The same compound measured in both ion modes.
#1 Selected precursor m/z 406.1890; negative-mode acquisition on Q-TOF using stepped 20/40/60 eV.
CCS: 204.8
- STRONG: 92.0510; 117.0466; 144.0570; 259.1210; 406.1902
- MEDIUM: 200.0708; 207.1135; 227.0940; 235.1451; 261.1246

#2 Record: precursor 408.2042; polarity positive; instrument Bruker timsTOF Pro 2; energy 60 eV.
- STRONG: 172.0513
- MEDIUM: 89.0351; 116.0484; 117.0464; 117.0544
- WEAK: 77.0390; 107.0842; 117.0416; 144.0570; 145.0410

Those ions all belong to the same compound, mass 407.1963 from 406.1890 as [M-H]-, 407.1969 from 408.2042 as [M+H]+.
Question: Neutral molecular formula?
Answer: C22H25N5O3
Question: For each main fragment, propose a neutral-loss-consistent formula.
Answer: from the [M-H]- precursor, 261.1246 C14H17N2O3-; 259.1210 C13H15N4O2-; 227.0940 C12H11N4O-; 200.0708 C12H10NO2-; 144.0570 C8H6N3-
Question: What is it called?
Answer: N-(2,3-dimethylphenyl)-2-[N-(2-methoxyethyl)-1-(2-phenyl-2H-1,2,3-triazol-4-yl)formamido]acetamide
Question: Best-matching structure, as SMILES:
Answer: COCCN(CC(=O)Nc1cccc(C)c1C)C(=O)c1cnn(-c2ccccc2)n1
